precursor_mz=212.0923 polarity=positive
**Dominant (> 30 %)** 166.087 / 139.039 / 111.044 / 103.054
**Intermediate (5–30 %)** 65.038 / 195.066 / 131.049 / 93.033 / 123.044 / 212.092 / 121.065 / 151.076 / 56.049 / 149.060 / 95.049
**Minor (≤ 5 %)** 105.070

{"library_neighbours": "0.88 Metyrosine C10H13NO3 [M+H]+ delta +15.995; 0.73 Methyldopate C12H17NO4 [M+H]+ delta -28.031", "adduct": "[M+H]+", "formula": "C10H13NO4", "smiles": "CC(N)(Cc1ccc(O)c(O)c1)C(=O)O", "name": "methyldopa", "instrument": "Orbitrap ID-X", "collision_energy": "merged NCE 20/30/60"}
